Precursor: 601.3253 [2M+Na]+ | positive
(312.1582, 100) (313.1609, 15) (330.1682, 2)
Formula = C17H23NO3
Precursor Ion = C34H46N2NaO6+
Fragments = 312.1582 C17H23NNaO3+
Instrument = Bruker timsTOF Pro 2
Collision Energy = 20/40/60 eV combined
Ccs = 261.2
